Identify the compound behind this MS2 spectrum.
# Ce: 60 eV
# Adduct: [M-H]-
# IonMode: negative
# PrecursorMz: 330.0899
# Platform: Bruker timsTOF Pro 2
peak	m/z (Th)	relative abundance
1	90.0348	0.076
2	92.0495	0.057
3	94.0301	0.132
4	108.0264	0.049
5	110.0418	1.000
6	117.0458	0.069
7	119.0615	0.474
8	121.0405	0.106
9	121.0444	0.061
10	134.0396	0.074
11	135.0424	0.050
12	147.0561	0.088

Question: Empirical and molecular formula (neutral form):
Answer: C16H14FN3O4
Question: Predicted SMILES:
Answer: O=C(O)C1CCCN1C(=O)c1ccc(=O)n(-c2ccc(F)cc2)n1
